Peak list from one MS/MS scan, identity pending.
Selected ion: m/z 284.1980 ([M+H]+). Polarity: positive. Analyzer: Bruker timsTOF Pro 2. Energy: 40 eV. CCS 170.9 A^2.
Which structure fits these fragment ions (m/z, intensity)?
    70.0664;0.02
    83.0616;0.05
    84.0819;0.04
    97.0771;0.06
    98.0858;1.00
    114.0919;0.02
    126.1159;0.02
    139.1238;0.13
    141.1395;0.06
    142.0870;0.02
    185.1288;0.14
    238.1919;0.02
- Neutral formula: C14H25N3O3
- Functional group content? carboxylic acid; amide; tertiary amine; piperazine; pyrrolidine
- Inferred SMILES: CCC(C(=O)O)N1CCN(CC(=O)N2CCCC2)CC1
- Best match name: 2-{4-[2-oxo-2-(pyrrolidin-1-yl)ethyl]piperazin-1-yl}butanoic acid
